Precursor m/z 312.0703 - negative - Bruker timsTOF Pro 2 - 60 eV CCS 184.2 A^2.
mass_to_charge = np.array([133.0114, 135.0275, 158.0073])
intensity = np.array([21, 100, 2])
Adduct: [M-H]-
Candidate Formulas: C8H17FN5O3PS (+0.6 ppm), C17H15NO3S (+1.0 ppm), C12H16ClN5OS (+3.7 ppm), C13H14F2N3O2P (-5.1 ppm); 53 CHNOPSFCl formulas within 10 ppm
Formula: C17H15NO3S
Smiles: O=C(O)c1ccc(CNC(=O)C2CSc3ccccc32)cc1
